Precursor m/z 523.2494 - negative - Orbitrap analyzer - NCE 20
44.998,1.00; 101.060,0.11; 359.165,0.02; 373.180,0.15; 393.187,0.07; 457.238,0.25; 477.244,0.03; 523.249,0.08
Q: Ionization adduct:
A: [M+HCOO]-
Q: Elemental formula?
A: C27H36F2O5
Q: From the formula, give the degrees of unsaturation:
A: 9
Q: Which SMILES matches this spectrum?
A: CCCCC(=O)OCC(=O)C1C(C)CC2C3CC(F)C4=CC(=O)C=CC4(C)C3(F)C(O)CC21C
Q: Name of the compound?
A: diflucortolone valerate
